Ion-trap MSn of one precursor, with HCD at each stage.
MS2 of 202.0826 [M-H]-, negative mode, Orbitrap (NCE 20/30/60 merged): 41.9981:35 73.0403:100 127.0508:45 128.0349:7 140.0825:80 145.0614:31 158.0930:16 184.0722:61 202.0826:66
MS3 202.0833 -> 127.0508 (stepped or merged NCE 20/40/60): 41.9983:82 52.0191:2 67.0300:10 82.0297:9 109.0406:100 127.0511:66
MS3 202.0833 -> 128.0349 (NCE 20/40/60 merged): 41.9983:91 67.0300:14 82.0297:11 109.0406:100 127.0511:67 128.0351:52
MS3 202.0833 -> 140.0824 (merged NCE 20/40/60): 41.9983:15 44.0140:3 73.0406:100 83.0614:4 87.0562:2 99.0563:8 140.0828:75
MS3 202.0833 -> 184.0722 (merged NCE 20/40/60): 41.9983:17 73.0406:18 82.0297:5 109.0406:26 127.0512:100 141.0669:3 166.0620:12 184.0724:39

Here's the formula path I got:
C7H12N3O4- -(C2H5NO2)-> C5H7N2O2-
C7H12N3O4- -(C2H6N2O)-> C5H6NO3-
C7H12N3O4- -(CH2O3)-> C6H10N3O-
C7H12N3O4- -(H2O)-> C7H10N3O3-
Q: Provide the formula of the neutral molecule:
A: C7H13N3O4
Q: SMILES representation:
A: NCC(=O)NC(CCC(N)=O)C(=O)O
Q: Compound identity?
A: Glycyl-l-glutamine
